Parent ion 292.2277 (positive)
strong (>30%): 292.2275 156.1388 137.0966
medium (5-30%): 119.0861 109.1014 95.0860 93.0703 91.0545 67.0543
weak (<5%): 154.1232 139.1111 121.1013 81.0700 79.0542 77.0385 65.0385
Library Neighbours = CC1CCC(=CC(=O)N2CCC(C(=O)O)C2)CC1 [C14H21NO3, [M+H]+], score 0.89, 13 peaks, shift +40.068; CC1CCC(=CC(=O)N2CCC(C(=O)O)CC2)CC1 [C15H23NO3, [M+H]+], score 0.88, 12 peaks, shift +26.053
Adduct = [M+H]+
Formula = C18H29NO2
Fragments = 156.1388 C9H18NO+; 137.0966 C9H13O+; 119.0861 C9H11+; 95.0860 C7H11+; 91.0545 C7H7+
Smiles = C1CCC2(CC1)CC2C(=O)NC1CCCC12CCOCC2
Instrument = Bruker timsTOF Pro 2
Collision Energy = stepped 20/40/60 eV
Ccs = 171.2
